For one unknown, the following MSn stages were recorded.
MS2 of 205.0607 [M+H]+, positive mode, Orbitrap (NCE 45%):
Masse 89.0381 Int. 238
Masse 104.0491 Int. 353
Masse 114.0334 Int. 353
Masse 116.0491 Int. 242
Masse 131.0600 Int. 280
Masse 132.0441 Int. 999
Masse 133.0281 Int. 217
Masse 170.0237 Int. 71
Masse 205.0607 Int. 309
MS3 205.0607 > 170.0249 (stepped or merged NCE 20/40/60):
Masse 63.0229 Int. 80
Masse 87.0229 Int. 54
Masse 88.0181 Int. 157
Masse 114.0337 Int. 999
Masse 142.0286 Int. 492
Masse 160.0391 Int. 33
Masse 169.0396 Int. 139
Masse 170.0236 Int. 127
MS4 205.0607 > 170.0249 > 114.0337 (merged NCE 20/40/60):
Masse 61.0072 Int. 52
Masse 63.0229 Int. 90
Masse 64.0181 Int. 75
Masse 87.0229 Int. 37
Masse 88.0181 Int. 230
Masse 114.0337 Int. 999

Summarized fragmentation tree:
C10H9N2O3+ -(H5NO)-> C10H4NO2+ -(C2O2)-> C8H4N+
{"formula": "C10H8N2O3", "smiles": "C1(c2ccccc2)C(=O)NN=C1C(=O)O"}
